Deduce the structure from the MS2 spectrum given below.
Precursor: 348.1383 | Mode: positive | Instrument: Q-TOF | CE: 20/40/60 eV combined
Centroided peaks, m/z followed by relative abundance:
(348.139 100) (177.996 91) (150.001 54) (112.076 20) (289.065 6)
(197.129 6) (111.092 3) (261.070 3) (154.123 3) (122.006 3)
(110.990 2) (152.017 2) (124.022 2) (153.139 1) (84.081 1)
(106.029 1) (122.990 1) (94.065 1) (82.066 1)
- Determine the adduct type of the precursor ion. [M+H]+
- Annotated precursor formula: C17H22N3O3S+
- What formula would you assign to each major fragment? 289.065 C14H13N2O3S+, 197.129 C10H17N2O2+, 177.996 C8H4NO2S+, 150.001 C7H4NOS+, 112.076 C6H10NO+
- Top-ranked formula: C17H21N3O3S
- What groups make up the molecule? amide, piperidine, furan, thiazole
- What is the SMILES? c1(-c2ccco2)ncc(C(=O)N2CCC(C(=O)NC(C)C)CC2)s1
